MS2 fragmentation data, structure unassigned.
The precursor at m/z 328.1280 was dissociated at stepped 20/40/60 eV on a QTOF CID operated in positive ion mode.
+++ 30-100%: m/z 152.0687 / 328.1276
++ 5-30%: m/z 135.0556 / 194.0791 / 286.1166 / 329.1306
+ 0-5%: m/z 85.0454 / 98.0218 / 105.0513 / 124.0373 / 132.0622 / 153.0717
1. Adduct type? [M+H]+
2. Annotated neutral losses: C2H2O (ketene) to 286.1166
3. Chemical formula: C15H16F3N3O2
4. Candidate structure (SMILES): CC(=O)N1CC(Nc2nc3ccccc3o2)CCC1C(F)(F)F
